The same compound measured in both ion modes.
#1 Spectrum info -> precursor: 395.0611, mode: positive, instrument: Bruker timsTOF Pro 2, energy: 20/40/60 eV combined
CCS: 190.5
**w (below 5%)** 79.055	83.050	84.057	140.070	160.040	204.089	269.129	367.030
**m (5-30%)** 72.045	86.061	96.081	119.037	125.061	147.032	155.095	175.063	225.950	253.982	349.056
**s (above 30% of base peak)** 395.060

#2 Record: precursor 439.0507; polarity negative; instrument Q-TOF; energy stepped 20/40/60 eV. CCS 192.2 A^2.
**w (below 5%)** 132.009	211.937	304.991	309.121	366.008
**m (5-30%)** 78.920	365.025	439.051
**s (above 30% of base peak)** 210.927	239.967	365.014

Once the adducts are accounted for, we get 394.0538 from 395.0611 as [M+H]+; 394.0525 from 439.0507 as [M+HCOO]-.
Which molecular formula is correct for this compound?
C17H19BrN2O4
Main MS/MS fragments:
from the [M+HCOO]- precursor, 365.025 C16H16BrNO4-; 365.014 C15H14BrN2O4-; 239.967 C9H7BrNO2-; 211.937 C7H3BrNO2-; 78.920 Br-
Assigned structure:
CCOc1cc(C#N)cc(Br)c1OCC(=O)N1CC(O)(C2CC2)C1
